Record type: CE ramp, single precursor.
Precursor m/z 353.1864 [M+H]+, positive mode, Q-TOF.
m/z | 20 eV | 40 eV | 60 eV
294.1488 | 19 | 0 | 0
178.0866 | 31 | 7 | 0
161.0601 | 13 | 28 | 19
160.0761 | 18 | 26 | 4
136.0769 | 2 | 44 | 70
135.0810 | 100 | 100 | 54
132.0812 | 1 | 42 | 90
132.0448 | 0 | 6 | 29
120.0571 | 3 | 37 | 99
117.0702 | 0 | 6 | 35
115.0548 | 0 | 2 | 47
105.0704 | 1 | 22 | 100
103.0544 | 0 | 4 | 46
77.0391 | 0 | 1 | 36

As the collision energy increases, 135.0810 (C9H11O+) gives way to 105.0704 (C8H9+) as the dominant ion.
Assigned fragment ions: 294.1488 C19H20NO2+; 178.0866 C10H12NO2+; 161.0601 C10H9O2+; 160.0761 C10H10NO+; 136.0769 C8H10NO+; 135.0810 C9H11O+; 132.0812 C9H10N+; 132.0448 C8H6NO+. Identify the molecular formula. C21H24N2O3. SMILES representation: COc1ccc(C(CC(=O)Nc2ccc3c(c2)CCC3)NC(C)=O)cc1.
